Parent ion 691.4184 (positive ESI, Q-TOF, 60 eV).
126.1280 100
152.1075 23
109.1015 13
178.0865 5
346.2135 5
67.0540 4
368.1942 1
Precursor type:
[2M+H]+
Which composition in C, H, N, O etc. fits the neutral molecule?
C19H27N3O3
Which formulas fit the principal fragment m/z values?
346.2135 C19H28N3O3+, 178.0865 C10H12NO2+, 152.1075 C9H14NO+, 126.1280 C8H16N+, 109.1015 C8H13+, 67.0540 C5H7+
Structural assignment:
COCC(=O)Nc1cccc(CNC(=O)N2CCCC3CCCC32)c1
